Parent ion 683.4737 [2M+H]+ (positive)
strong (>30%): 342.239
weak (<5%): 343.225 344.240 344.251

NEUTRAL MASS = 341.2328
FORMULA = C18H27N7
PRECURSOR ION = C36H55N14+
RDBE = 9
INSTRUMENT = Bruker timsTOF Pro 2
COLLISION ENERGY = 40 eV
CCS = 266.8
